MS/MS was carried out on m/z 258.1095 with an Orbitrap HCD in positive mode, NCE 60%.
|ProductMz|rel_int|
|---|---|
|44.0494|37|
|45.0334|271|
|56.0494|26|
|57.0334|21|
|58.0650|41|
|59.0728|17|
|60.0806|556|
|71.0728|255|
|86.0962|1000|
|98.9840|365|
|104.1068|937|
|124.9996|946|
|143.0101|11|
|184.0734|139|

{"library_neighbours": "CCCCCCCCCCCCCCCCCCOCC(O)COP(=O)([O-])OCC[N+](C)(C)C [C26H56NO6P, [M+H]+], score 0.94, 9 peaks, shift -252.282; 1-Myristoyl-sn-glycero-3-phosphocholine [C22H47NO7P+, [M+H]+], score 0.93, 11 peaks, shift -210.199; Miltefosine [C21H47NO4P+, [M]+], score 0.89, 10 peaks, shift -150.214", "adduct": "[M]+", "formula": "C8H21NO6P+", "class": "Lipids and lipid-like molecules > Glycerophospholipids > Glycerophosphocholines", "np_class": "Fatty acids; Glycerophospholipids", "name": "Choline Alfoscerate", "smiles": "C[N+](C)(C)CCOP(=O)(O)OCC(O)CO", "reported_from": "Homo sapiens, Caenorhabditis elegans"}
